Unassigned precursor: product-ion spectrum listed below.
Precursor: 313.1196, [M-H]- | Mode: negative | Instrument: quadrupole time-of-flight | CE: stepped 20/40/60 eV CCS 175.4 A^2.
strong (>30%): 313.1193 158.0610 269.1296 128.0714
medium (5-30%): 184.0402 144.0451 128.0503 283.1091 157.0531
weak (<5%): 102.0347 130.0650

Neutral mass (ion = [M-H]-): 313.1196 + 1.0073 = 314.1269 Da.
A 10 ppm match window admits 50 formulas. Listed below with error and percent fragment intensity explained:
C8H20FN6O4P +0.3 ppm, 98%
C17H18N2O4 +0.7 ppm, 99%
C10H18N8O2S -1.5 ppm, 89%
C9H22N4O6S +2.8 ppm, 95%
C14H19FN2O5 -2.9 ppm, 89%
Final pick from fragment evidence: C17H18N2O4, at +0.7 ppm, RDBE 10.
Fragment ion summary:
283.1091 C16H15N2O3-, loss of formaldehyde (CH2O)
269.1296 C16H17N2O2-, loss of carbon dioxide (CO2)
184.0402 C11H6NO2-, loss of C6H11NO2
158.0610 C10H8NO-, loss of C7H9NO3
157.0531 C10H7NO-, loss of C7H10NO3
144.0451 C9H6NO-, loss of C8H11NO3
128.0714 C6H10NO2-, loss of C11H7NO2
128.0503 C9H6N-, loss of C8H11NO4
The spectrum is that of 3-methyl-1-[2-(4-oxo-1,4-dihydroquinolin-1-yl)acetyl]pyrrolidine-3-carboxylic acid, C17H18N2O4, SMILES CC1(C(=O)O)CCN(C(=O)Cn2ccc(=O)c3ccccc32)C1.
Record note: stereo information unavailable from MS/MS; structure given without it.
